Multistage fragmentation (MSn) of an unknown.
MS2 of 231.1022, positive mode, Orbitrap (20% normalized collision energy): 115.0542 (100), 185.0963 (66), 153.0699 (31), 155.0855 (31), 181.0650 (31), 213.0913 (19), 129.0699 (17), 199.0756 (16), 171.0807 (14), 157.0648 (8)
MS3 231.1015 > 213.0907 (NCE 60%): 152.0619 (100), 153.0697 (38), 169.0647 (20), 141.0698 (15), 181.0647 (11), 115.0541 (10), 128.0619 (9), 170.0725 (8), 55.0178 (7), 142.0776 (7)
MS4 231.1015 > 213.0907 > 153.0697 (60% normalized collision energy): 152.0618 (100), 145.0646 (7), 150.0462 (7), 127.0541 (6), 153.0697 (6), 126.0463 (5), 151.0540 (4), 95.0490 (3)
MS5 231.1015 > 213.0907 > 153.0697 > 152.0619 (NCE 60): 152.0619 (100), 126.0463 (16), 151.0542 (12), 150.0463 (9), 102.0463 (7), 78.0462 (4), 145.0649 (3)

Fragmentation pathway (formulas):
C14H15O3+ -(H2O)-> C14H13O2+ -(C2H4O2)-> C12H9+ -(H)-> C12H8+
1. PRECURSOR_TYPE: [M+H]+
2. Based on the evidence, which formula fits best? C14H14O3
3. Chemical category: Phenylpropanoids and polyketides / Kavalactones
4. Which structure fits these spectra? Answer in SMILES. C1=C(OC)CC(C=Cc2ccccc2)OC1=O
5. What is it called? Kawain
6. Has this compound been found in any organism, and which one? Piper methysticum, Piper majusculum and others
